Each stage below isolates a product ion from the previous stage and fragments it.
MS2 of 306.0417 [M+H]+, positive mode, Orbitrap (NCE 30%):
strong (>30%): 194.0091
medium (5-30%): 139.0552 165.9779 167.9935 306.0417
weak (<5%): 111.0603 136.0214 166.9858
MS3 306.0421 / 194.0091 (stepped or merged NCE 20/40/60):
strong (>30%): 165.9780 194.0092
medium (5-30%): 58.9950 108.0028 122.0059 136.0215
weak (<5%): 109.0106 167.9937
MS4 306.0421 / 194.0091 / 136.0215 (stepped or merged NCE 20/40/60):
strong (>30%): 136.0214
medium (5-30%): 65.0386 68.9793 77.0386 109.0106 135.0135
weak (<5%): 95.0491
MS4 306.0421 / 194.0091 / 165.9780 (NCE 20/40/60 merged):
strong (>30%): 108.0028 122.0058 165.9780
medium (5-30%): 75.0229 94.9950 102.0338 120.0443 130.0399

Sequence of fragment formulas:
C15H13FNOS2+, minus C6H5FO gives C9H8NS2+, minus C2H2S gives C7H6NS+
C15H13FNOS2+, minus C6H5FO gives C9H8NS2+, minus C2H4 gives C7H4NS2+
From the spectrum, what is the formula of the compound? C15H12FNOS2
Output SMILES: Fc1ccccc1OCCSc1nc2ccccc2s1
